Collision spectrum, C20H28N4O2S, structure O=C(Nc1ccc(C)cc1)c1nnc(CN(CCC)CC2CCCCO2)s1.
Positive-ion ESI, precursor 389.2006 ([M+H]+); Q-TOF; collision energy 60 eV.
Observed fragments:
**large [above 30% of base peak]** 170.1551
**medium [5-30%]** 72.0828, 79.0555, 81.0715, 86.0979, 97.0659, 99.0815, 128.1080, 142.1238
**small [below 5%]** 74.0979, 77.0401, 85.0660, 110.0970, 114.1287, 152.1440
CCS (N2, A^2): 206.6
